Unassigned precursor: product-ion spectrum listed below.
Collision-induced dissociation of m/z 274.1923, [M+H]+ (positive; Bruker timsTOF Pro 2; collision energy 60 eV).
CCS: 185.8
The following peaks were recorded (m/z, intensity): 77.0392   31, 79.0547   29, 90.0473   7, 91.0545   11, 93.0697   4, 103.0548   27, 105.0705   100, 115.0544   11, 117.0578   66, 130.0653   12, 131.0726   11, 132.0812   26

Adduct [M+H]+ -> M = 274.1923 - 1.0073 = 273.1850 Da
The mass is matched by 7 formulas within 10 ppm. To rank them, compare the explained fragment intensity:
C16H23N3O +3.3 ppm, 100%
C9H20FN9 +9.0 ppm, 77%
C13H24FN3O2 -0.8 ppm, 12%
Given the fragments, C16H23N3O is the most plausible formula (+3.3 ppm; RDBE 7).
Interpreting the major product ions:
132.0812 C9H10N+, loss of C7H14N2O
130.0653 C9H8N+, loss of C7H16N2O
117.0578 C8H7N+, loss of C8H17N2O
105.0705 C8H9+, loss of C8H15N3O
103.0548 C8H7+, loss of C8H17N3O
79.0547 C6H7+, loss of C10H17N3O
77.0392 C6H5+, loss of C10H19N3O; phenyl
Annotated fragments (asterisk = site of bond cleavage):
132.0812 *Cc1ccc2c(c1)CNC2
130.0653 *Cc1ccc2c(c1)CNC2
117.0578 *c1ccc2c(c1)CNC2
Identified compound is 1-cyclohexyl-3-[(2,3-dihydro-1H-isoindol-5-yl)methyl]urea; C16H23N3O; O=C(NCc1ccc2c(c1)CNC2)NC1CCCCC1
